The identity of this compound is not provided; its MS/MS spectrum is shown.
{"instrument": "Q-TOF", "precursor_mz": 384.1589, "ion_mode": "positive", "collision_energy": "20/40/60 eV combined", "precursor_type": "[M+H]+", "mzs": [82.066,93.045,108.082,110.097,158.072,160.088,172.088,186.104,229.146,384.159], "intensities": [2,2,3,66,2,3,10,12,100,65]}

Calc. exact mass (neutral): 383.1513
Give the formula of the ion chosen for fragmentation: C20H23ClN5O+
What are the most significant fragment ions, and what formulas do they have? 110.097 C7H12N+
Formula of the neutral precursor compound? C20H22ClN5O
Which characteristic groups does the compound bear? amide, tertiary amine, benzene ring, pyridine, piperidine, aryl chloride
Elucidated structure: c12ccccn1c(C1CCN(C(C)C(=O)Nc3ccc(Cl)cc3)CC1)nn2
